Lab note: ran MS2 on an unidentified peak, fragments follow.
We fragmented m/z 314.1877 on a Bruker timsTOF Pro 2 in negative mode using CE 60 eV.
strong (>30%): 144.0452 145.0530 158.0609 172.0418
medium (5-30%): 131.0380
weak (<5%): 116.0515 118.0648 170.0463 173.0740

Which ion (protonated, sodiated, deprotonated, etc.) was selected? [M-H]-
Neutral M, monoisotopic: 315.1947
Any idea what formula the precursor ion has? C18H24N3O2-
Give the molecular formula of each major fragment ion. 158.0609 C10H8NO-, 145.0530 C9H7NO-, 144.0452 C9H6NO-
Empirical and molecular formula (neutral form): C18H25N3O2
Candidate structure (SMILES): COc1ccc2[nH]c(C)c(C(=O)NCC(C3CC3)N(C)C)c2c1
Q: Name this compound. N-[2-cyclopropyl-2-(dimethylamino)ethyl]-5-methoxy-2-methyl-1H-indole-3-carboxamide
